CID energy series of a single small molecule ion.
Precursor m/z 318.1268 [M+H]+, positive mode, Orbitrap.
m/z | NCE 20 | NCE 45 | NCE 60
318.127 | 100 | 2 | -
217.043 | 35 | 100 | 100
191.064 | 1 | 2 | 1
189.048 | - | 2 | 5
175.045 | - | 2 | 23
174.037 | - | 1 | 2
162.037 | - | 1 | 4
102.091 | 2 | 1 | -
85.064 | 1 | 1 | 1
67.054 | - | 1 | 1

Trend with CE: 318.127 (C16H20N3O2S+) dominant early, 217.043 (C11H9N2OS+) dominant late.
fragments	217.043 C11H9N2OS+, 175.045 C10H9NS+
formula	C16H19N3O2S
smiles	O=C(NCc1ccnc(-c2cccs2)c1)NC1CCOCC1
